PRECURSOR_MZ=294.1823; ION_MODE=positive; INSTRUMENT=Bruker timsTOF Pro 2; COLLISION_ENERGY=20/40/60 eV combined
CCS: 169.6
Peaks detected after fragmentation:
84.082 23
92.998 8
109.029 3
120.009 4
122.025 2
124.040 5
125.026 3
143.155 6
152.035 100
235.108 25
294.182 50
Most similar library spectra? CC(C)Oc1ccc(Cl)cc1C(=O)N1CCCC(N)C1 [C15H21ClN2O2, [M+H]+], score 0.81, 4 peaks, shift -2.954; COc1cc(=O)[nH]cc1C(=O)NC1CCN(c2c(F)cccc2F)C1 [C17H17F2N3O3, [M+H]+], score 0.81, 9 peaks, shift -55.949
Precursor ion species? [M+H]+
Assigned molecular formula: C15H23N3O3
Which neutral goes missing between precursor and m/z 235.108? C3H9N
Structural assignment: COc1cc(=O)[nH]cc1C(=O)N1CCCC(NC(C)C)C1
